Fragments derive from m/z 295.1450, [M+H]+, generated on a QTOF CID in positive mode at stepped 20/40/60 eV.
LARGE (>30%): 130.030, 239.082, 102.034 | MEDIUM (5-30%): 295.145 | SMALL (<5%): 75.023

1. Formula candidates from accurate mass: C10H20ClFN6O (+2.1 ppm), C18H18N2O2 (+3.0 ppm), C13H16F2N6 (-9.3 ppm), C11H23FN4S2 (+9.9 ppm); 24 CHNOPSFCl formulas within 10 ppm
2. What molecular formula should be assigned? C18H18N2O2
3. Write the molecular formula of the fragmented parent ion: C18H19N2O2+
4. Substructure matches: amide; phenol; nitrile; benzene ring
5. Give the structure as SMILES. C(C)(C)(C)c1ccc(O)c(NC(=O)c2ccc(C#N)cc2)c1
